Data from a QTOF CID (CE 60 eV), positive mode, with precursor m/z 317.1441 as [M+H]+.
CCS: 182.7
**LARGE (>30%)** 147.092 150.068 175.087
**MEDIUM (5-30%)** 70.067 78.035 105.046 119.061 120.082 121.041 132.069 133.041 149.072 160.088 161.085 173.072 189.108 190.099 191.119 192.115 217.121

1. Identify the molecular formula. C16H20N4OS
2. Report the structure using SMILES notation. CC(C)(NC(=O)c1ccc(N2CCCC2)nc1)c1nccs1
